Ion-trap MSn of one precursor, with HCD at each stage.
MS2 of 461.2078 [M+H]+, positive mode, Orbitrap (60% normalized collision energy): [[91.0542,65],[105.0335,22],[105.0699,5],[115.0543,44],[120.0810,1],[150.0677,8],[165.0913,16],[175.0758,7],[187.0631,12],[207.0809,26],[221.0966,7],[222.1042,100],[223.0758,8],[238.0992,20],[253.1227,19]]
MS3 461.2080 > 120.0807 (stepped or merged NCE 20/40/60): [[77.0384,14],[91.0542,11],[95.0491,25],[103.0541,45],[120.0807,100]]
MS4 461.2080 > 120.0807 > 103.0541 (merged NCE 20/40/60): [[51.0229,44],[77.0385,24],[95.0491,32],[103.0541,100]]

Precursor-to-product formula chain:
C27H29N2O5+ -(C19H19NO5)-> C8H10N+ -(H3N)-> C8H7+
formula	C27H28N2O5
class	Carboxylic acids and derivatives
smiles	COc1cc2c(cc1OC)C(c1ccccc1)N(C(=O)NC(Cc1ccccc1)C(=O)O)CC2
